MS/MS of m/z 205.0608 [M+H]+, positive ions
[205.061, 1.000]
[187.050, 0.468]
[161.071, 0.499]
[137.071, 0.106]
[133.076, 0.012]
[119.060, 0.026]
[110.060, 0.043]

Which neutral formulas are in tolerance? C10H8N2O3 (+0.2 ppm), C8H10F2N2S (+1.2 ppm), C7H12ClF3O (+3.2 ppm), C6H12F3O2P (+4.0 ppm), C5H11F3N2OS (-4.4 ppm); 6 CHNOPSFCl formulas within 5 ppm. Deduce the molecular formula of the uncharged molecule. C10H8N2O3. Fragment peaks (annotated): 187.050 C10H7N2O2+; 161.071 C9H9N2O+. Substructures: carboxylic acid; pyridine; pyrimidine. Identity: 8-methyl-4-oxo-4H-pyrido[1,2-a]pyrimidine-3-carboxylic acid. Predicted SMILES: Cc1ccn2c(=O)c(C(=O)O)cnc2c1. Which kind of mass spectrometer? Orbitrap ID-X. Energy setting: 20% (normalized).
